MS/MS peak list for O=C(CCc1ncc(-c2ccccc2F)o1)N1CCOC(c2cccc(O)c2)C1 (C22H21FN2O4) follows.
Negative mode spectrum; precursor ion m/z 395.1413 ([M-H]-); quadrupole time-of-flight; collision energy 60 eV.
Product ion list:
mass/charge          RelativeIntensity    Ion
65.997               21                   C3NO-
91.056               9                    C7H7-
119.051              12
121.030              100                  C7H5O2-
131.037              32                   C8H5NO-
134.043              14                   C8H5FN-
135.042              9
142.030              21                   C9H4NO-
144.046              22
162.036              23                   C9H5FNO-
170.061              32                   C11H8NO-
193.076              17                   C13H9N2-
Collision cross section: 195.9
